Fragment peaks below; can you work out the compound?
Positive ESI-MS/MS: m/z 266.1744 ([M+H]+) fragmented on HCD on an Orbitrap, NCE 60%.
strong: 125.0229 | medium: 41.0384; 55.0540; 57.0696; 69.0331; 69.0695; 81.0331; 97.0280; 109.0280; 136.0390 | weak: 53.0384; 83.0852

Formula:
C15H23NO3
Groups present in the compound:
carboxylic acid; tertiary amine; pyrrolidine; furan
Predicted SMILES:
CC(C)(C)CC1CCCN1Cc1ccoc1C(=O)O
